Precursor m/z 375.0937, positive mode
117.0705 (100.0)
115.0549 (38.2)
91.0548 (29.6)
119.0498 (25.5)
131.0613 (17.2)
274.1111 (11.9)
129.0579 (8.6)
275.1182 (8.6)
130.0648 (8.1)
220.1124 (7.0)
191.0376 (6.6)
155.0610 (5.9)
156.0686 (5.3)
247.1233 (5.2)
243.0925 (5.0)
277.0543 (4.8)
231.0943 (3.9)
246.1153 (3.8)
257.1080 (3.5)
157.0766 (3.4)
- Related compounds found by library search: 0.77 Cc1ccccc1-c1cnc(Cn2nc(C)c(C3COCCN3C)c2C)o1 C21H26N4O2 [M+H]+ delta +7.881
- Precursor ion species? [M+H]+
- What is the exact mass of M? 374.0856
- Empirical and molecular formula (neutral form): C19H19ClN2O2S
- Proposed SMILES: Cc1ccc(-c2cnc(CNc3cc(CS(C)=O)ccc3Cl)o2)cc1
- MS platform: Bruker timsTOF Pro 2
- Energy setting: 60 eV
- Collision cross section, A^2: 186.1
